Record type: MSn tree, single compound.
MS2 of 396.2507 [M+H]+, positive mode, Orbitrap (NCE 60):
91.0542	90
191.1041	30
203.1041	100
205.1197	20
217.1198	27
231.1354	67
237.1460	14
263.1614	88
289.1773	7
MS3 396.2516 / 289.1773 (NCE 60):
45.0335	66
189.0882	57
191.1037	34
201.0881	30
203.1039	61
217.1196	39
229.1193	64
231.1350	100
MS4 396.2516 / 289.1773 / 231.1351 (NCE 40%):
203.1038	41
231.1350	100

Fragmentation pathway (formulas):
C21H30N7O+, minus C7H9N gives C14H21N6O+, minus C3H6O gives C11H15N6+
Formula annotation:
C21H29N7O
Tentative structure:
COCCCNc1nc(N2CCN(Cc3ccccc3)CC2)nc2c1cnn2C
